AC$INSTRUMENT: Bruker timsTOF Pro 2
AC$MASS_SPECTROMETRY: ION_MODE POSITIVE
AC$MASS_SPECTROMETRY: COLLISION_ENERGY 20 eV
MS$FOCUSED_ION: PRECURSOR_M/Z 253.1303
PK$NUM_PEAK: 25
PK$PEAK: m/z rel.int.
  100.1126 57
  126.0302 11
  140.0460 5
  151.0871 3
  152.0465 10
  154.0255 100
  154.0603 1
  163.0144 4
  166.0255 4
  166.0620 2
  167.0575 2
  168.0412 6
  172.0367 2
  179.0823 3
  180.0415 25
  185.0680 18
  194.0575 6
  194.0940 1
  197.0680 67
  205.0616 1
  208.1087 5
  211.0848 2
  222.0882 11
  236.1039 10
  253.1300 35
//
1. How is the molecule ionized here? [M+H]+
2. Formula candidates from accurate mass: C8H17FN4O4 (-1.4 ppm), C11H16N4O3 (+3.1 ppm), C9H21N2O4P (-3.5 ppm); 10 CHNOPSFCl formulas within 10 ppm
3. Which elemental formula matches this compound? C11H16N4O3
4. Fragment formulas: 197.0680 C7H9N4O3+; 154.0255 C5H4N3O3+; 100.1126 C6H14N+
5. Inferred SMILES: CN(C(=O)c1[nH]c(=O)[nH]c(=O)c1N)C1CC1(C)C
